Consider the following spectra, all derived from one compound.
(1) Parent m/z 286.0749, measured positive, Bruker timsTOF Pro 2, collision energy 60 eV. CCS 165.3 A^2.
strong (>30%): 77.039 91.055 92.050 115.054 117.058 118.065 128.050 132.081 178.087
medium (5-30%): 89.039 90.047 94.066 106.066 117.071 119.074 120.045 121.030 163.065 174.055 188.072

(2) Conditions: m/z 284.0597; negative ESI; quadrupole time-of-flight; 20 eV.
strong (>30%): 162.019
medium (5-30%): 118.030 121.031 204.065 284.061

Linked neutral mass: 285.0676 from 286.0749 as [M+H]+; 285.0670 from 284.0597 as [M-H]-
Proposed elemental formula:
C12H15NO5S
Note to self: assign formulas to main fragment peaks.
from the [M+H]+ precursor, 188.072 C11H10NO2+; 178.087 C10H12NO2+; 132.081 C9H10N+; 92.050 C6H6N+; 77.039 C6H5+
Molecular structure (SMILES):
CC(C)(C(=O)Nc1cccc(C(=O)O)c1)S(C)(=O)=O
